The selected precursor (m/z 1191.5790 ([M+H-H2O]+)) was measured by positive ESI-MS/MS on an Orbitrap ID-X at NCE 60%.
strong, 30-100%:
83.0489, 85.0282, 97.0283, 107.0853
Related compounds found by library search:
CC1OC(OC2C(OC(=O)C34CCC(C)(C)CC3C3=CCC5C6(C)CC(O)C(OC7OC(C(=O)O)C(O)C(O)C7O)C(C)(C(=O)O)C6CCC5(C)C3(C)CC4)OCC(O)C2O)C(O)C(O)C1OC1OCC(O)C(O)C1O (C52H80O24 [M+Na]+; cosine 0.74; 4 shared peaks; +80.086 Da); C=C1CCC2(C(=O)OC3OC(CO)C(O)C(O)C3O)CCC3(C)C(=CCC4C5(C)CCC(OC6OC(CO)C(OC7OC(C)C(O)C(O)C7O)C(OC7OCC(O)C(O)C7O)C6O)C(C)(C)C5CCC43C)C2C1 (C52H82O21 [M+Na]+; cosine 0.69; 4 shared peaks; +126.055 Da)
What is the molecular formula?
C57H92O27
For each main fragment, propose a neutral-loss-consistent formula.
97.0283 C5H5O2+, 85.0282 C4H5O2+
Which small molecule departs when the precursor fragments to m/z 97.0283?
C52H86O24
Anyone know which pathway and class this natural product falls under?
Terpenoids; Triterpenoids; Oleanane triterpenoids
Which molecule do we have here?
Butyroside A
Canonical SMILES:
O(C1OCC(O)C(OC2OCC(O)(CO)C2O)C1O)C1C(C)OC(OC2C(OC(=O)C34CCC(C)(C)CC3C3=CCC5C6(C)CC(O)C(OC7OC(CO)C(O)C(O)C7O)C(C)(CO)C6C(O)CC5(C)C3(C)CC4)OCC(O)C2O)C(O)C1O
